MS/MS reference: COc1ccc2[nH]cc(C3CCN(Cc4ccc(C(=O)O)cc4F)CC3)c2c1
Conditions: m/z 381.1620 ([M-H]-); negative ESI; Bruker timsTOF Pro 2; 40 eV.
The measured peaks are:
157.0532, 0.03 / 158.0607, 0.14 / 170.0611, 0.04 / 213.1033, 0.33 / 322.1490, 1.00 / 337.1722, 0.02
CCS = 190.7
